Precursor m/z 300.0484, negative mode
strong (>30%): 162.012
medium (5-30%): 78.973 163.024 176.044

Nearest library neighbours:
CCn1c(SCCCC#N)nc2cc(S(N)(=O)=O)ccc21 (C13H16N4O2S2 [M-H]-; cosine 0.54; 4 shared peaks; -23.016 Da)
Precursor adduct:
[M-H]-
Neutral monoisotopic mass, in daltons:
301.0555
Which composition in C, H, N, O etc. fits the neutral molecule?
C11H15N3O3S2
Give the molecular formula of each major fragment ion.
162.012 C7H4N3S-, 78.973 HNO2S-
What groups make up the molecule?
alcohol; sulfonamide; thioether; benzene ring; imidazole
Which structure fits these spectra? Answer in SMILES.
C(CO)Sc1nc2cc(S(N)(=O)=O)ccc2n1CC
Instrument:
Bruker timsTOF Pro 2
CE:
60 eV
CCS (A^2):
175.4
